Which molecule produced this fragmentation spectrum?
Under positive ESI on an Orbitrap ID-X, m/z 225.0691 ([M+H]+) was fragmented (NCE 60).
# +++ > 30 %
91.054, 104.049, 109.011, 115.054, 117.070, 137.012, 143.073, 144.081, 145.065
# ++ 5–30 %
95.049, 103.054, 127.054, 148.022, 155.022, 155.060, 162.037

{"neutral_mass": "224.0619", "precursor_ion": "C10H13N2O2S+", "fragments": "144.081 C10H10N+; 143.073 C10H9N+; 117.070 C9H9+; 115.054 C9H7+; 104.049 C7H6N+", "formula": "C10H12N2O2S", "rdbe": "6", "groups": "aniline nitrogen; sulfonamide; benzene ring; pyrrolidine", "smiles": "O=S1(=O)NC2CCCN2c2ccccc21"}
